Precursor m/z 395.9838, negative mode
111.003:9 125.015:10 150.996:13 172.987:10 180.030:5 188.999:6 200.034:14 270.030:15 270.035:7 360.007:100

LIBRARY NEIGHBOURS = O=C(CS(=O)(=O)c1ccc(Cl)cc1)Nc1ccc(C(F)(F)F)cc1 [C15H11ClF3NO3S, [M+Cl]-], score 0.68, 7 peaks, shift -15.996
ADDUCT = [M+Cl]-
CANDIDATE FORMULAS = C11H9F5NO5P (+1.5 ppm), C15H11ClF3NO2S (-2.0 ppm), C8H11ClF2N5O5P (-2.9 ppm); 138 CHNOPSFCl formulas within 10 ppm
FORMULA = C15H11ClF3NO2S
NEUTRAL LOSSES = ClH (hydrogen chloride) to 360.007
SMILES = O=C(CS(=O)c1ccc(Cl)cc1)Nc1ccc(C(F)(F)F)cc1
INSTRUMENT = Bruker timsTOF Pro 2
COLLISION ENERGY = stepped 20/40/60 eV
CCS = 180.1
